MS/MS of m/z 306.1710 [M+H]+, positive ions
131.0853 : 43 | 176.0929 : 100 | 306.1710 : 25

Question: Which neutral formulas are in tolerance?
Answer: C18H19N5 (-1.1 ppm), C10H23N7O2S (+1.1 ppm), C15H20FN5O (-4.8 ppm); 8 CHNOPSFCl formulas within 5 ppm
Question: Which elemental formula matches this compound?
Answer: C18H19N5
Question: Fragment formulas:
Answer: 176.0929 C8H10N5+; 131.0853 C10H11+
Question: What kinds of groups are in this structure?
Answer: benzene ring; pyrazole; pyrimidine
Question: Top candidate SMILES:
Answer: c1c(C)cnn1-c1cc(NC2CCCc3ccccc32)ncn1
Question: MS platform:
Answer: Orbitrap ID-X
Question: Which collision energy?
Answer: NCE 20%
